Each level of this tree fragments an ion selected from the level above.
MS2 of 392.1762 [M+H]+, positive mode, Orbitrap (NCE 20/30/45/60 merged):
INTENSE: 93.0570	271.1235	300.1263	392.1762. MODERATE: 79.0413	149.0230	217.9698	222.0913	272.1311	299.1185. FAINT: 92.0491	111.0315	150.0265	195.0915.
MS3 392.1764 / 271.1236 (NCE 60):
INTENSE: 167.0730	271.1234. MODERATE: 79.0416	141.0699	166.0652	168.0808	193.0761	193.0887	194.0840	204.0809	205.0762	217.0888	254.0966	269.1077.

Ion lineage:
C26H22N3O+, minus C7H7NO gives C19H15N2+
{"formula": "C26H21N3O", "class": "Indoles and derivatives", "name": "Linopirdine", "smiles": "c12ccccc1C(Cc1ccncc1)(Cc1ccncc1)C(=O)N2c1ccccc1"}
